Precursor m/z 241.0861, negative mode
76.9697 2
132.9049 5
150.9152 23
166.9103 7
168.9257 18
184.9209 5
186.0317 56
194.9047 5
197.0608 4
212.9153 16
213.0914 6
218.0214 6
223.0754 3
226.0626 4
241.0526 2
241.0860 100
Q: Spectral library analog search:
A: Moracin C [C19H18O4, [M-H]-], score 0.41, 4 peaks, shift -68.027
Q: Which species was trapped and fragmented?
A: [M-H]-
Q: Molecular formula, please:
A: C15H14O3
Q: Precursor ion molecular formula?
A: C15H13O3-
Q: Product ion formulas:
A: 226.0626 C14H10O3-, 213.0914 C14H13O2-, 186.0317 C11H6O3-
Q: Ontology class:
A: Naphthalenes / Naphthoquinones
Q: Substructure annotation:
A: ketone, benzene ring, prenyl
Q: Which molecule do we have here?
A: lapachol
Q: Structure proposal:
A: CC(C)=CCC1=C(O)c2ccccc2C(=O)C1=O
Q: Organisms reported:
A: Tabebuia rosea, Handroanthus impetiginosus, Tectona grandis, Newbouldia laevis, among others
Q: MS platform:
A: Orbitrap ID-X
Q: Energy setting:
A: merged NCE 20/30/60
